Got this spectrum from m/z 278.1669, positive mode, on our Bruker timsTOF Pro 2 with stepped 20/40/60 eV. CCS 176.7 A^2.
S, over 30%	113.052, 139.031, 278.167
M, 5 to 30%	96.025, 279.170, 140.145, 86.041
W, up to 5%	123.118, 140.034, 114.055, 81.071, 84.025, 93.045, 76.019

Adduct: [M+H]+
Formula: C15H20FN3O
Smiles: O=C(Nc1cncc(F)c1)NC1CCCC(C2CC2)C1
